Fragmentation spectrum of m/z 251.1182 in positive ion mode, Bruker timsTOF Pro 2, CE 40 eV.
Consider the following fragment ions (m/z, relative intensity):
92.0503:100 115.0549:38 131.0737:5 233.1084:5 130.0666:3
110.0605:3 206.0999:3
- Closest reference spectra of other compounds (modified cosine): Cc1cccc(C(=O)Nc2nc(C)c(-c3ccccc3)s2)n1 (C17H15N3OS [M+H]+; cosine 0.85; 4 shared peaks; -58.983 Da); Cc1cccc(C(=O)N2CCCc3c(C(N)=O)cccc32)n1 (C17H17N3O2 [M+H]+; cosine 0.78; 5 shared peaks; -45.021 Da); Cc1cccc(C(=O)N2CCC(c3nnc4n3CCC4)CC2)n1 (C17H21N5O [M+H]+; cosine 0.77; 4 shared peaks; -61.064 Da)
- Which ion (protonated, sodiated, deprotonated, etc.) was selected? [M+H-NH3]+
- Neutral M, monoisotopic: 267.1372
- Formulas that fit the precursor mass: C16H17N3O (+1.2 ppm), C9H14FN9 (+6.9 ppm), C10H22ClN3O3 (+9.4 ppm), C12H23ClFNO2 (-10.0 ppm); 12 CHNOPSFCl formulas within 10 ppm
- Identify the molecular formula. C16H17N3O
- Structural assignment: Cc1cccc(C(=O)NC2Cc3ccccc3C2N)n1
